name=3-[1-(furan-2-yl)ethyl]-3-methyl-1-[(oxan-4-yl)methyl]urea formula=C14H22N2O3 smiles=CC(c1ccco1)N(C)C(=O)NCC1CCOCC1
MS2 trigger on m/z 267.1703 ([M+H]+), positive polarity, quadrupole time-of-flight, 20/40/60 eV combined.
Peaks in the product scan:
267.171:45 199.145:32 173.129:40 142.087:42 126.092:63 116.108:26 99.081:81 95.050:999
CCS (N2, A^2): 159.6
